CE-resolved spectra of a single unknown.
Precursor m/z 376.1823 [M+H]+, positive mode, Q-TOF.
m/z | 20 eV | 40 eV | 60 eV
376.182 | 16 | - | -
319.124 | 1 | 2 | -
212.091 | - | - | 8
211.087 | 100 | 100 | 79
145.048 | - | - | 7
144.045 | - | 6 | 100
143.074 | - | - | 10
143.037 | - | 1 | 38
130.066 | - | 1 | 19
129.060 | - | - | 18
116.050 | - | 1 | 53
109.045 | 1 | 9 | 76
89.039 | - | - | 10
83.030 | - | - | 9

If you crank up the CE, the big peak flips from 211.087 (C13H11N2O+) to 144.045 (C9H6NO+).
Q: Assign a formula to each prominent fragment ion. 211.087 C13H11N2O+, 144.045 C9H6NO+, 143.037 C9H5NO+, 109.045 C7H6F+, 89.039 C7H5+
What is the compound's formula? C23H22FN3O
Structure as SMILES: N#CCCCn1cc(C(=O)N(Cc2ccc(F)cc2)C2CC2)c2ccccc21
